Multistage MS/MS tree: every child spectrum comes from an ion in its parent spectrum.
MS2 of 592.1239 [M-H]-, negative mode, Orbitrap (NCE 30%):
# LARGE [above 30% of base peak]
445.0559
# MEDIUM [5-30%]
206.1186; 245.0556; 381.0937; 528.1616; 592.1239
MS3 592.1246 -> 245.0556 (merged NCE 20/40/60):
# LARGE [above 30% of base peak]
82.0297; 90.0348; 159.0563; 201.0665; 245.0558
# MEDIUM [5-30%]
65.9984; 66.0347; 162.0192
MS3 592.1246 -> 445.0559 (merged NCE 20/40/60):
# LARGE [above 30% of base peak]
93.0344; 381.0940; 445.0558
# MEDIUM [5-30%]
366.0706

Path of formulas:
C34H26NO5S2- -(C9H9NO)-> C25H17O4S2-
Neutral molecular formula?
C34H27NO5S2
Structure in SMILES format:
COc1ccc(C(=O)c2ccccc2-c2ccc3c(c2)S(=O)(=O)Cc2cc(C(=O)NCc4ccc(C)cc4)sc2-3)cc1
